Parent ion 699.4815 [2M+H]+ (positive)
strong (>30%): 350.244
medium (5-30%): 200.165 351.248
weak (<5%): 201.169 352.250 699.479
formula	C19H31N3O3
fragments	350.244 C19H32N3O3+; 200.165 C11H22NO2+
smiles	CN(C)C(=O)c1ccc(CNC(C2CCOCC2)C2(CO)CCC2)[nH]1
instrument	Bruker timsTOF Pro 2
collision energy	20 eV
ccs	254.9
